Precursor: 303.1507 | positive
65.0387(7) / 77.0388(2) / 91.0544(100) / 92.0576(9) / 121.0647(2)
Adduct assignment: [M+H]+. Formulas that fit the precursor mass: C8H21F2N6O2P (+0.8 ppm), C17H19FN2O2 (+1.2 ppm), C11H24ClFN2O4 (+8.5 ppm), C15H18F4N2 (+9.3 ppm), C7H23ClN8OS (+10.0 ppm); 32 CHNOPSFCl formulas within 10 ppm. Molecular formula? C17H19FN2O2. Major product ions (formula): 91.0544 C7H7+; 65.0387 C5H5+. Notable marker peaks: 91.0544 = benzyl/tropylium, 77.0388 = phenyl. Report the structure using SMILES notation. COc1ccccc1CNC(=O)NCCc1ccc(F)cc1. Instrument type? Bruker timsTOF Pro 2. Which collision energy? 60 eV. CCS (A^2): 161.9.
